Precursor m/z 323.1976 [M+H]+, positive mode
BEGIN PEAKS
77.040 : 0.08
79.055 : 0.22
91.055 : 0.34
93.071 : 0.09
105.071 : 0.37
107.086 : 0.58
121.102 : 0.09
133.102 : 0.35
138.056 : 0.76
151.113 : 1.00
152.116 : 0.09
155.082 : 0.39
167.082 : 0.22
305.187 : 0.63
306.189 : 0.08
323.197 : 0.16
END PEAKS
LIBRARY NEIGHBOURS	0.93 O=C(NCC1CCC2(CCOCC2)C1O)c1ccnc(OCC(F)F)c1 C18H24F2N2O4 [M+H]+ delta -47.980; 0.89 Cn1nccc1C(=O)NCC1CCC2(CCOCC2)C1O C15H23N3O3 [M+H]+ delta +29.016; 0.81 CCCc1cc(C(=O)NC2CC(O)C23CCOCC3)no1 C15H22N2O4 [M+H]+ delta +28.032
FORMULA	C17H26N2O4
FRAGMENTS	305.187 C17H25N2O3+; 155.082 C7H11N2O2+; 151.113 C10H15O+; 138.056 C7H8NO2+; 133.102 C10H13+; 107.086 C8H11+; 105.071 C8H9+; 91.055 C7H7+
SMILES	CC(C)c1cc(C(=O)NCC2CCC3(CCOCC3)C2O)no1
INSTRUMENT	Bruker timsTOF Pro 2
COLLISION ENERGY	20/40/60 eV combined
CCS	181.1
